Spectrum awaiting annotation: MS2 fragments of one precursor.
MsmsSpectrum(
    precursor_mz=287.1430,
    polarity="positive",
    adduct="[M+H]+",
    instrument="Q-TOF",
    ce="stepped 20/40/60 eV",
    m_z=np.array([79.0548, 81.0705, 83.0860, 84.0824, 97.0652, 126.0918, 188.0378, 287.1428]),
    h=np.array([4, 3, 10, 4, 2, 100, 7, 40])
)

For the [M+H]+ case the neutral comes to 287.1430 - 1.0073 = 286.1357 Da.
The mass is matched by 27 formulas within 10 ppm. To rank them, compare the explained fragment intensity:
C13H20ClFN4 -1.1 ppm, 100%
C11H16F2N6O +1.3 ppm, 100%
C13H22N2O3S +2.1 ppm, 100%
C14H15FN6 +5.2 ppm, 100%
C7H23N6O2PS +5.7 ppm, 97%
The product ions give C13H22N2O3S and C14H15FN6 the same support; formula: C13H22N2O3S (+2.1 ppm, RDBE 4).
Key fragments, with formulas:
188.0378 C7H10NO3S+, loss of C6H13N
126.0918 C7H12NO+, loss of C6H11NO2S
84.0824 C5H10N+, loss of C8H13NO3S; tetrahydropyridinium (piperidine type)
83.0860 C6H11+, loss of C7H12N2O3S
79.0548 C6H7+, loss of C7H16N2O3S
Substructure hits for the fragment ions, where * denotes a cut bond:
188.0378 *C(=O)N1CC2CCS(=O)(=O)C2C1
126.0918 *C(=O)N1CCC(C)CC1
84.0824 *C1CCN(*)CC1
83.0860 *CCC(C)CC*
We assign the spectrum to (3aS,6aS)-5-(4-methylpiperidine-1-carbonyl)-hexahydro-2H-1lambda6-thieno[2,3-c]pyrrole-1,1-dione, formula C13H22N2O3S, SMILES CC1CCN(C(=O)N2CC3CCS(=O)(=O)C3C2)CC1.
